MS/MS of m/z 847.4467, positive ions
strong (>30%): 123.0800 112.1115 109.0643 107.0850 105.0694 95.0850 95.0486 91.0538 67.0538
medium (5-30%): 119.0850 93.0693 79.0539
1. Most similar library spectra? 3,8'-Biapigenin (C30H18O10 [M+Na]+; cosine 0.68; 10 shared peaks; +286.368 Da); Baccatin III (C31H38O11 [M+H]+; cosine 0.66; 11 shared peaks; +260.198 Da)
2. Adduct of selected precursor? [M+H]+
3. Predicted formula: C46H62N4O11
4. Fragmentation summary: 112.1115 C7H14N+; 107.0850 C8H11+; 95.0850 C7H11+; 79.0539 C6H7+; 67.0538 C5H7+
5. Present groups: ester, lactam, ketone, phenol, alcohol, methoxy, tertiary amine
6. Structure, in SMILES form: N1C(=O)C(C)=CC=CC(C)C(O)C(C)C(O)C(C)C(OC(C)=O)C(C)C(OC)C=COC2(C)Oc3c(C)c(O)c4c(c3C2=O)C2=NC3(CCN(CC(C)C)CC3)NC2=C1C4=O
7. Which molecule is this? Rifabutin
8. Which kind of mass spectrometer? Orbitrap ID-X
9. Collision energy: 60% (normalized)
